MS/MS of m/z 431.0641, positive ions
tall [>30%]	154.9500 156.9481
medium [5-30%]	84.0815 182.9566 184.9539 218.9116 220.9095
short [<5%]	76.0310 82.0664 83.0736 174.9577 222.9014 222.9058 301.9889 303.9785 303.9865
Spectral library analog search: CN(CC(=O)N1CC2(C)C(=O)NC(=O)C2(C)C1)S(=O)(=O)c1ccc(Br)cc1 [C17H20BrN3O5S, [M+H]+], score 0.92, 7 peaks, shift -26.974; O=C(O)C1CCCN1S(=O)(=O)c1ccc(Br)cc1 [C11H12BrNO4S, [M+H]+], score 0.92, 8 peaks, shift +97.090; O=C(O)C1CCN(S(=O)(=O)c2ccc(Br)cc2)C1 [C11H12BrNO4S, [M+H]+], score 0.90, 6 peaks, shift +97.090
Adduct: [M+H]+
Suggest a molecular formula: C17H23BrN2O4S
Peak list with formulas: 218.9116 C6H4BrO2S+, 154.9500 C6H4Br+, 84.0815 C5H10N+
What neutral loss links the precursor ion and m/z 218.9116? C11H20N2O2
List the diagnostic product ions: 84.0815 = tetrahydropyridinium (piperidine type)
Canonical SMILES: O=C(NCC1CCCO1)C1CCCCN1S(=O)(=O)c1ccc(Br)cc1
Name: 1-(4-bromobenzenesulfonyl)-N-[(oxolan-2-yl)methyl]piperidine-2-carboxamide
Instrument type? Bruker timsTOF Pro 2
Energy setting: 60 eV
Collision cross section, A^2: 191.5
